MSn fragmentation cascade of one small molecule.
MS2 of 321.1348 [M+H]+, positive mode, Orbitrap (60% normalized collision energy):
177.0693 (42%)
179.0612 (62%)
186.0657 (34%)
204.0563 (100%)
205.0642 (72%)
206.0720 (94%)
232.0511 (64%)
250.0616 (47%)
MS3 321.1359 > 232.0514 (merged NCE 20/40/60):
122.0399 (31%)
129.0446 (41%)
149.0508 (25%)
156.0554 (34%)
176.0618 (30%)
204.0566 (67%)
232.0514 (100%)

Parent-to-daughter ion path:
C15H18FN4O3+ -(C4H11NO)-> C11H7FN3O2+
FORMULA: C15H17FN4O3
NAME: enoxacin
SMILES: CCn1cc(C(=O)O)c(=O)c2cc(F)c(N3CCNCC3)nc21
